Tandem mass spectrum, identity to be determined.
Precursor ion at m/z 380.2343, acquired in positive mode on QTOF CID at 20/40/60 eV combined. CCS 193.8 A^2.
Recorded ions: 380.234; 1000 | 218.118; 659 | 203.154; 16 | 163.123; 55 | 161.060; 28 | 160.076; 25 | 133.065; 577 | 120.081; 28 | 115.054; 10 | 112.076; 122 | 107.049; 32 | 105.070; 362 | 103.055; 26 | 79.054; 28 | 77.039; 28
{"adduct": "[M+H]+", "formula": "C23H29N3O2", "smiles": "C1(C(=O)NCC(C)N2CCN(c3ccccc3)CC2)COc2ccccc2C1"}
